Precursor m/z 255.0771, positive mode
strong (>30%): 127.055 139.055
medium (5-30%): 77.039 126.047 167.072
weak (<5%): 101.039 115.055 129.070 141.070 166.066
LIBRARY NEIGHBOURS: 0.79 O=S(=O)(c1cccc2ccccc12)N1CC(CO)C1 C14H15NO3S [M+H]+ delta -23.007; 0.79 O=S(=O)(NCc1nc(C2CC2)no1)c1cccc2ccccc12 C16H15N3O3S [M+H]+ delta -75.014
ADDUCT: [M+H-NH3]+
NEUTRAL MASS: 271.0957
CANDIDATE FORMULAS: C14H13N3O3 (+2.5 ppm), C11H20ClF2NS (-3.4 ppm), C9H13F4N3O2 (+7.3 ppm), C10H19ClFNO4 (-8.5 ppm), C7H18FN5OS2 (+9.9 ppm); 26 CHNOPSFCl formulas within 10 ppm
FORMULA: C14H13N3O3
RDBE: 10
SMILES: c1ccc2cc(C(=O)NC(C(N)=O)C(N)=O)ccc2c1
INSTRUMENT: Bruker timsTOF Pro 2
COLLISION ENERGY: 60 eV
